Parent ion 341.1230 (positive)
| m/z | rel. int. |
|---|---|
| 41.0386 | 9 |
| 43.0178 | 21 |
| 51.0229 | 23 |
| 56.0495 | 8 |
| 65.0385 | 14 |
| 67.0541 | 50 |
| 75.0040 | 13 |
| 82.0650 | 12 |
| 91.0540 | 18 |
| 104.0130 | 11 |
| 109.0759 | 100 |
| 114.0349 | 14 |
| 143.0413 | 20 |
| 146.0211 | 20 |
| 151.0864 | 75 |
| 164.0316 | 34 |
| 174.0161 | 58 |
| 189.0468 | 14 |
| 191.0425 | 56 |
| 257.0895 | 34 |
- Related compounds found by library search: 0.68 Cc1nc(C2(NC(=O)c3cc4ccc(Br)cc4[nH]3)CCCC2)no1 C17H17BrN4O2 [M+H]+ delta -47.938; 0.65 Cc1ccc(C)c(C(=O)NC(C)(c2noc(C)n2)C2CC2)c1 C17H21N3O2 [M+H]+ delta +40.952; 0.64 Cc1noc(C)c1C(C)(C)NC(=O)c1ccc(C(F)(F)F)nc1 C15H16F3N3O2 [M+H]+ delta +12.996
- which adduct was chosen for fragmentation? [M+H]+
- What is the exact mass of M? 340.1147
- Suggest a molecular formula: C15H15F3N4O2
- SMILES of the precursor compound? Cc1nc(C2(NC(=O)c3ccc(C(F)(F)F)nc3)CCCC2)no1
- Instrument: Orbitrap ID-X, MSn scans merged into one pseudo-MS2
- Collision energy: stepped or merged NCE 20/30/40/60
